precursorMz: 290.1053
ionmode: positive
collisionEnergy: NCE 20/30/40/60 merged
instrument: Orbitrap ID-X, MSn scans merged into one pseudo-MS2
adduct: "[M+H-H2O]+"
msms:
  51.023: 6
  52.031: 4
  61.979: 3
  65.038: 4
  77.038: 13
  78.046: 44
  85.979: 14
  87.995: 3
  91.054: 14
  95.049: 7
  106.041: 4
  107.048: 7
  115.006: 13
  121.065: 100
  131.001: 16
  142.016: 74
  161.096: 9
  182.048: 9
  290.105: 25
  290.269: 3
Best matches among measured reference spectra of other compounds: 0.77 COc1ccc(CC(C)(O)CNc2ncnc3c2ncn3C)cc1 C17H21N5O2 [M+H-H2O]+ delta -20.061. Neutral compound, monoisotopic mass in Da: 307.1088. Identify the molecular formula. C15H18ClN3O2. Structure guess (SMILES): COc1ccc(CC(C)(O)CNc2ncc(Cl)cn2)cc1.
